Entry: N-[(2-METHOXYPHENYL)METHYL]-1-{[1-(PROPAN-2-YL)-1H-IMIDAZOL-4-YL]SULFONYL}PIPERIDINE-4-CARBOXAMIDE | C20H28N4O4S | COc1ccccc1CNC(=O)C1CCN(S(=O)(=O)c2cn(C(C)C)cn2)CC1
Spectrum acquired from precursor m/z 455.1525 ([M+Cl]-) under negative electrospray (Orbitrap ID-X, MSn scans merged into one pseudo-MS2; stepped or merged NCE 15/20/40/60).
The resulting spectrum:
+++ (> 30 %)	371.106 64.970 [HO2S-] 118.030 [C7H4NO-]
++ (5–30 %)	171.069 314.049 355.075 172.077 [C11H10NO-] 186.080 455.153 130.066 [C9H8N-] 63.962 [O2S-] 276.090 292.121 291.114 195.012 117.058 [C8H7N-] 330.080 236.038 145.053
+ (≤ 5 %)	222.092
